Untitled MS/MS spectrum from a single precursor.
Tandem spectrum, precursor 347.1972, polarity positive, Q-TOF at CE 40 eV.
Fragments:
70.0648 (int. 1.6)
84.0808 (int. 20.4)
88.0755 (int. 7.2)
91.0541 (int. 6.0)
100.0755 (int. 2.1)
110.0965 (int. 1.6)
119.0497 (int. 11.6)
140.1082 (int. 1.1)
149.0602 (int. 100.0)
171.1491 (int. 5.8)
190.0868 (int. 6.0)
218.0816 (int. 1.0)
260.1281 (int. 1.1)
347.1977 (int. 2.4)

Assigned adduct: [M+H]+. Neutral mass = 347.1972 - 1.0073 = 346.1899 Da.
38 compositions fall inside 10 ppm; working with C19H26N2O4 (+1.9 ppm; RDBE 8).
Product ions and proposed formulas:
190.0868 C11H12NO2+, loss of C8H15NO2
171.1491 C9H19N2O+, loss of C10H8O3
149.0602 C9H9O2+, loss of C10H18N2O2
119.0497 C8H7O+, loss of C11H20N2O3
91.0541 C7H7+, loss of C12H20N2O4; benzyl/tropylium
88.0755 C4H10NO+, loss of C15H17NO3
84.0808 C5H10N+, loss of C14H17NO4; tetrahydropyridinium (piperidine type)
Fragment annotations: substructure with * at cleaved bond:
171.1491 *N1CCC(N2CCC(O)C2)CC1
149.0602 *C(C)c1ccc2c(c1)OCO2
88.0755 *N1CCC(O)C1
84.0808 *C1CCN(*)CC1
Here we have 2-(1,3-dioxaindan-5-yl)-1-[4-(3-hydroxypyrrolidin-1-yl)piperidin-1-yl]propan-1-one, C19H26N2O4, whose SMILES is CC(C(=O)N1CCC(N2CCC(O)C2)CC1)c1ccc2c(c1)OCO2.
The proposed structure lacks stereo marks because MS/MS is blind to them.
